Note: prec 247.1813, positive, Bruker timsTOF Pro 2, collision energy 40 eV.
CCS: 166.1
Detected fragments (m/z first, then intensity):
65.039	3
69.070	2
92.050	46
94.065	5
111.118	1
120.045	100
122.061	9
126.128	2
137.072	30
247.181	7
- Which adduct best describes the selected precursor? [M+H]+
- Identify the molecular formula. C15H22N2O
- Top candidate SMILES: Cc1ncccc1C(=O)NC1CCCCC1(C)C
